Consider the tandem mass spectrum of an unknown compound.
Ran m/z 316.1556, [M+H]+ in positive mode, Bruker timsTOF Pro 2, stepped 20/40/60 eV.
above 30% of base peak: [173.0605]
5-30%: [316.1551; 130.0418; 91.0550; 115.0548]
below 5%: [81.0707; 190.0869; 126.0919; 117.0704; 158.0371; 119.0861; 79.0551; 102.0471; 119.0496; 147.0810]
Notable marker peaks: 91.0550 = benzyl/tropylium
Molecular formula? C18H21NO4
Sum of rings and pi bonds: 9
Molecular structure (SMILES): CCc1ccc2occ(C(=O)NC3CCC(C(=O)O)CC3)c2c1
